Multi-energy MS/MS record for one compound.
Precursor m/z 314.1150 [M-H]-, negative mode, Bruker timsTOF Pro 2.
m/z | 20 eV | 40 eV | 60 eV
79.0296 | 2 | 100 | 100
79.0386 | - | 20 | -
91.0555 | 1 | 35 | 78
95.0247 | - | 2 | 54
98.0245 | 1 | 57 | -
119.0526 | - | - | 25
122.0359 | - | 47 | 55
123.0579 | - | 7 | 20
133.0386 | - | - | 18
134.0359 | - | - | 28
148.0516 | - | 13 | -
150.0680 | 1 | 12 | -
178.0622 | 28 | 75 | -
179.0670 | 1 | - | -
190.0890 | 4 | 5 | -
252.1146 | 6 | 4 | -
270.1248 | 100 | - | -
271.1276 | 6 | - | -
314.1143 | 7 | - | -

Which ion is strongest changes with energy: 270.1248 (C15H16N3O2-) at the low end, 79.0296 (C4H3N2-) at the high end.
Formula	C16H17N3O4
Smiles	CC(NC(=O)c1cnc(C(=O)O)cn1)C(O)Cc1ccccc1
